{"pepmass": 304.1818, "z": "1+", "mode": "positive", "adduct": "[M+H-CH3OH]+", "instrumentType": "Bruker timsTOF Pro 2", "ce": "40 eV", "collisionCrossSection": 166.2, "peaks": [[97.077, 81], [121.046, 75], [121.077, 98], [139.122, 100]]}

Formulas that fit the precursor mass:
C18H26FN3O2 (-0.5 ppm), C20H30ClNO (-2.5 ppm), C17H31ClFNO2 (-6.0 ppm), C10H25N9O4 (-6.6 ppm), C14H22FN9 (+7.5 ppm); 19 CHNOPSFCl formulas within 10 ppm
Assigned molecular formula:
C18H26FN3O2
Give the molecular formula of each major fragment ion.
139.122 C8H15N2+; 121.046 C8H6F+; 97.077 C5H9N2+
Rings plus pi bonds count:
7
Q: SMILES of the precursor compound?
COC(C)(C(=O)N1CC(N2CCN(C)CC2)C1)c1ccccc1F
